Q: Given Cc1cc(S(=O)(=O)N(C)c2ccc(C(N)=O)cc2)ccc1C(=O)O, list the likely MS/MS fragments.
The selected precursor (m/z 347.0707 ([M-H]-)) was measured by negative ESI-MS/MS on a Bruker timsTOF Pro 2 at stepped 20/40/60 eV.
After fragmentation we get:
large, >30%: [303.0807; 347.0710]
medium, 5-30%: [148.0643; 154.0095; 170.0279]
small, <5%: [90.0478; 134.0369; 260.0750]
